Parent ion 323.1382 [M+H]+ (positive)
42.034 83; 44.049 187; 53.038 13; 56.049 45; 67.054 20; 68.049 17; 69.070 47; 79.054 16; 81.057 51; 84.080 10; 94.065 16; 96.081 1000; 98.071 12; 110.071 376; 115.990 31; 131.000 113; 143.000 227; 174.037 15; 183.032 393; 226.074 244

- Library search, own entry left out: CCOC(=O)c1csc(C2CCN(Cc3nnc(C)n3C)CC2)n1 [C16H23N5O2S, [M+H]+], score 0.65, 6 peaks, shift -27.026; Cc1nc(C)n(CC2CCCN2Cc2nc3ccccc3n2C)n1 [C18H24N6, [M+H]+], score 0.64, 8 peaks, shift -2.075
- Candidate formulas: C14H19ClN6O (+0.1 ppm), C12H15FN8O2 (+2.2 ppm), C10H20FN6O3P (-2.9 ppm), C13H23ClN2O5 (+4.3 ppm), C12H18N8OS (-4.7 ppm); 24 CHNOPSFCl formulas within 5 ppm
- So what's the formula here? C14H19ClN6O
- Translate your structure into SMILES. Cc1nnc(CN2CCC(Oc3ncc(Cl)cn3)CC2)n1C
- Instrument: Orbitrap ID-X
- Energy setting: NCE 60
